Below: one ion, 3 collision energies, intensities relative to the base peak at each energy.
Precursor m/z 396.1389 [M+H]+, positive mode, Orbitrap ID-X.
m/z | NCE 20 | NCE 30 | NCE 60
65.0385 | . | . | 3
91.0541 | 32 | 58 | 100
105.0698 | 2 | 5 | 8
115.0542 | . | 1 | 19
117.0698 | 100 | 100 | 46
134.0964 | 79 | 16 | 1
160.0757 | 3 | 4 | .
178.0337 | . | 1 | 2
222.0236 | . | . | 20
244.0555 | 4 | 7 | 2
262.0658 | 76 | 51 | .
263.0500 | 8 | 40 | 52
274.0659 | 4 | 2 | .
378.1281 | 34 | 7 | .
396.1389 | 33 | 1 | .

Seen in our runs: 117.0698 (C9H9+) tops the low-energy scan, 91.0541 (C7H7+) tops the high-energy scan.
- Annotate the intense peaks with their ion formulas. 378.1281 C16H15F3N7O+, 262.0658 C7H7F3N7O+, 134.0964 C9H12N+, 117.0698 C9H9+, 115.0542 C9H7+, 91.0541 C7H7+
- Give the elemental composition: C16H16F3N7O2
- Deduced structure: Cc1nc(C(=O)NC(CO)Cc2ccccc2)nn1-c1n[nH]c(C(F)(F)F)n1
